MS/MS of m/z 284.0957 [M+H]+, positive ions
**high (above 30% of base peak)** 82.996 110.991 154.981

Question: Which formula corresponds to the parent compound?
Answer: C13H17NO4S
Question: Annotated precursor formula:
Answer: C13H18NO4S+
Question: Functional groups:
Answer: carboxylic acid; amide; thiophene
Question: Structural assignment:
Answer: CCN(CC1CCCO1)C(=O)c1ccc(C(=O)O)s1
Question: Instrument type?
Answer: Bruker timsTOF Pro 2
Question: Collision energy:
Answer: 60 eV
Question: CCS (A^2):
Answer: 162.8
